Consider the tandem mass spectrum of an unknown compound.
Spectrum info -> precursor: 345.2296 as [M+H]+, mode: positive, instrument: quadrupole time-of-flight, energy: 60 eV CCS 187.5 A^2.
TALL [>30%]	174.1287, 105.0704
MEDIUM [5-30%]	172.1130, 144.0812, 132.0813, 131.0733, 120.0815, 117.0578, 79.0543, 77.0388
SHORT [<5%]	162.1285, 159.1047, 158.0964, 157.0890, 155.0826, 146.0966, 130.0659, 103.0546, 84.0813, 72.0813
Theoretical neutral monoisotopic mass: 344.2212
Write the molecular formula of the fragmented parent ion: C19H29N4O2+
Exercise: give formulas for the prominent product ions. 174.1287 C12H16N+; 172.1130 C12H14N+; 144.0812 C10H10N+; 132.0813 C9H10N+; 131.0733 C9H9N+; 120.0815 C8H10N+; 117.0578 C8H7N+; 105.0704 C8H9+
Fragment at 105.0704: C8H9+
Name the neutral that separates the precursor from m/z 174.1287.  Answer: C7H13N3O2
Telltale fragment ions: 77.0388 = phenyl
Predicted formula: C19H28N4O2
Rings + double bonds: 8
Does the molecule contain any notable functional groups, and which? amide, aniline nitrogen, urea, benzene ring, pyrrolidine
Suggested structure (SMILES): Cc1ccc(CNC(=O)NCC(=O)N2CCCC2)c(N2CCCC2)c1
